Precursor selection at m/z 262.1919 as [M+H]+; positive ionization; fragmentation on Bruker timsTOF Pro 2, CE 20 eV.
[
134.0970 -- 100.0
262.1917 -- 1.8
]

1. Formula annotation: C15H23N3O
2. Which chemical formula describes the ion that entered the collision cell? C15H24N3O+
3. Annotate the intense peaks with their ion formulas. 134.0970 C9H12N+
4. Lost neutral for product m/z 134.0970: C6H12N2O
5. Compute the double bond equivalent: 6
6. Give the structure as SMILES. CNC(=O)C1CCCN1Cc1ccccc1N(C)C
